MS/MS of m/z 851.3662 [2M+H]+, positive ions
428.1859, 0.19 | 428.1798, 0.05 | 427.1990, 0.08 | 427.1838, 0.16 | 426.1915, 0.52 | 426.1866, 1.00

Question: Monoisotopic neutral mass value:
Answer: 425.1807
Question: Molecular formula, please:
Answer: C20H31N3O3S2
Question: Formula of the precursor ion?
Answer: C40H63N6O6S4+
Question: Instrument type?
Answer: Bruker timsTOF Pro 2
Question: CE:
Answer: 20 eV
